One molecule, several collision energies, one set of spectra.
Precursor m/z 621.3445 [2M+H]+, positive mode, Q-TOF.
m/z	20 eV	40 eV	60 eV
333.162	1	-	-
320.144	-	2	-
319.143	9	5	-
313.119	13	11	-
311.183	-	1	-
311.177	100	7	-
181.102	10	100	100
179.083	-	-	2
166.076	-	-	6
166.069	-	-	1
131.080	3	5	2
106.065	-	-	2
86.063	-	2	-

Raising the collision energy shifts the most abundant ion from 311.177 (C19H23N2O2+) to 181.102 (C14H13+).
Q: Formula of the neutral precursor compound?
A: C19H22N2O2
Q: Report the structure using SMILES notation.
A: CC(NC(=O)C1COCCN1)c1ccc(-c2ccccc2)cc1
Q: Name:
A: N-(1-{[1,1'-biphenyl]-4-yl}ethyl)morpholine-3-carboxamide
